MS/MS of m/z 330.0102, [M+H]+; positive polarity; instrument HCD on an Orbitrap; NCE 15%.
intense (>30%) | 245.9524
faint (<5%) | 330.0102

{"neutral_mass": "329.0025", "formula": "C11H12IN3O", "precursor_ion": "C11H13IN3O+", "groups": "pyridine; pyrazole", "smiles": "Ic1nn(C2CCCCO2)c2cccnc12"}
